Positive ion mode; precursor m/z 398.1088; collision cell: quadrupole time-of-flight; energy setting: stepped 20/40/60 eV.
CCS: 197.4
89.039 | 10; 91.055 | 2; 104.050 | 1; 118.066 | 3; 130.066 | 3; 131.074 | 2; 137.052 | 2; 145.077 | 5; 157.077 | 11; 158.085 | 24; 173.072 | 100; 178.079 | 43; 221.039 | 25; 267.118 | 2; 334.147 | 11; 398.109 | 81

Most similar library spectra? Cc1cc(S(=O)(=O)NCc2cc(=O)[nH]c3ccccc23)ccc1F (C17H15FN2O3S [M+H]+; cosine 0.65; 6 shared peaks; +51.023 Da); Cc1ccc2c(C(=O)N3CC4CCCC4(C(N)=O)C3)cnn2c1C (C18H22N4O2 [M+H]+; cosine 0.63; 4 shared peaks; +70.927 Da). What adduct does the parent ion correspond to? [M+H]+. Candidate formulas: C19H16FN5O2S (+1.6 ppm), C9H22Cl2FN7O5 (-7.1 ppm), C23H18ClF2NO (-7.5 ppm); 169 CHNOPSFCl formulas within 10 ppm. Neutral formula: C19H16FN5O2S. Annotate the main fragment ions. 178.079 C9H9FN3+; 89.039 C7H5+. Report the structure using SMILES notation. Cn1c(-c2ccccc2F)nnc1S(=O)(=O)Cc1ccc(-n2ccnc2)cc1.
